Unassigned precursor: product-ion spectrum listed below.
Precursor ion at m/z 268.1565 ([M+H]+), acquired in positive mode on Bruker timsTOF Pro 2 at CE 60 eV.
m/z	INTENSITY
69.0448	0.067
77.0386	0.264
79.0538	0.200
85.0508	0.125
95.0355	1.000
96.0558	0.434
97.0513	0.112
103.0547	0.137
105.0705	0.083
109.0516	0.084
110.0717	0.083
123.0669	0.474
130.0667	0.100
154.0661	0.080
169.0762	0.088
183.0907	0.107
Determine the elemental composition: C15H17N5
Best-matching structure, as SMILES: c1(Nc2ccc(CC)cc2)cc(CC)nc2ncnn12
